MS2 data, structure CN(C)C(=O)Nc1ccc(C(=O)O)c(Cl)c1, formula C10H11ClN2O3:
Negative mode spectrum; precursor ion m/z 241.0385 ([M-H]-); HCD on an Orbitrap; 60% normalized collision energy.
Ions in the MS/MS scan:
41.9981 (91, CNO-), 65.0029 (12), 88.0189 (18, C6H2N-), 111.0562 (95), 116.0140 (100, C7H2NO-), 151.9907 (26, C7H3ClNO-), 161.0721 (13, C9H9N2O-)
